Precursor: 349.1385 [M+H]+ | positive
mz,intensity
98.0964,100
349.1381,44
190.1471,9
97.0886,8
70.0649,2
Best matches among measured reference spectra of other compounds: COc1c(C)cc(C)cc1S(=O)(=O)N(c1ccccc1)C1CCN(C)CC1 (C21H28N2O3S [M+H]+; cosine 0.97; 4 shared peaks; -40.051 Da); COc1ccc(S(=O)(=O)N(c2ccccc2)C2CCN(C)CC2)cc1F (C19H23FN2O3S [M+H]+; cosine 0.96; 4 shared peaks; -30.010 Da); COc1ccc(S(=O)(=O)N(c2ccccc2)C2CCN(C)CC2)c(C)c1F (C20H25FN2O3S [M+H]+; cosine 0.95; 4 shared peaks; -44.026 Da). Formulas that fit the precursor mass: C18H21FN2O2S (+1.3 ppm), C16H23F2O4P (+2.9 ppm), C13H21F5N2OS (+5.0 ppm); 87 CHNOPSFCl formulas within 10 ppm. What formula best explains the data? C18H21FN2O2S. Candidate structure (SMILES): c1ccccc1N(C1CCN(C)CC1)S(=O)(=O)c1cccc(F)c1. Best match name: 3-fluoro-N-(1-methylpiperidin-4-yl)-N-phenylbenzene-1-sulfonamide. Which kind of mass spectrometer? Bruker timsTOF Pro 2. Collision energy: 20 eV. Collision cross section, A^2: 174.1.
